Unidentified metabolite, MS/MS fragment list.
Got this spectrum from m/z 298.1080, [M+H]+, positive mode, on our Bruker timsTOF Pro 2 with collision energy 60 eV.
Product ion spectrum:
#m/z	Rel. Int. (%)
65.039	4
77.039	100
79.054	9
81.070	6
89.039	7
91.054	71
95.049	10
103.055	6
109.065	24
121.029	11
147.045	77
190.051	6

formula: C17H15NO4
groups: amide; benzene ring; furan
smiles: Cc1ccc(C(C)NC(=O)c2cc(=O)c3ccccc3o2)o1
